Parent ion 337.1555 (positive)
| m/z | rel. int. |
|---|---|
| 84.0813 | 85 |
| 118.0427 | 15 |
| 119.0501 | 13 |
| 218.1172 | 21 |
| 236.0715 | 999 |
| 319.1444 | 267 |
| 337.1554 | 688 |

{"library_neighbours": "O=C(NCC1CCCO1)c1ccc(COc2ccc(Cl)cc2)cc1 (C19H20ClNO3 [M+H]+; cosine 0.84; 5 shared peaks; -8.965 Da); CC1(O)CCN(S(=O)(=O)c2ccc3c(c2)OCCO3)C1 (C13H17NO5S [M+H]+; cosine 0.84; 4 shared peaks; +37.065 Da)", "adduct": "[M+H]+", "formula": "C20H20N2O3", "fragments": "319.1444 C20H19N2O2+, 236.0715 C15H10NO2+, 84.0813 C5H10N+", "neutral_losses": "H2O (water) to 319.1444", "diagnostic_ions": "84.0813 = tetrahydropyridinium (piperidine type)", "smiles": "N#Cc1cccc(OCc2cccc(C(=O)N3CCCC(O)C3)c2)c1", "instrument": "Bruker timsTOF Pro 2", "collision_energy": "20 eV", "ccs": "176.2"}
